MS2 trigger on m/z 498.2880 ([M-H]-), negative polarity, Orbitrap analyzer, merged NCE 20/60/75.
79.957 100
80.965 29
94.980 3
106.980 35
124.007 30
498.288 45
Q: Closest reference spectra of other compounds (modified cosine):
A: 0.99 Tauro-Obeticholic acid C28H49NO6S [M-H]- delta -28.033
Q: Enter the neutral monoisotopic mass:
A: 499.2968
Q: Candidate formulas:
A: C20H44ClFN7O2P (-2.8 ppm), C26H45NO6S (-3.0 ppm), C21H44Cl2FN7O (-3.1 ppm); 51 CHNOPSFCl formulas within 5 ppm
Q: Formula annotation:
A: C26H45NO6S
Q: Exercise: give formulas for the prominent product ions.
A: 124.007 C2H6NO3S-; 106.980 C2H3O3S-; 79.957 O3S-
Q: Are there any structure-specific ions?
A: 124.007 = taurine, 79.957 = SO3 radical anion
Q: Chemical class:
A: Bile acids, alcohols and derivatives
Q: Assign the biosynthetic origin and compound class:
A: Terpenoids > Steroids
Q: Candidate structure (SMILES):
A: CC(CCC(=O)NCCS(=O)(=O)O)C1CCC2C3C(O)CC4CC(O)CCC4(C)C3CCC12C
Q: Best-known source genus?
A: Homo
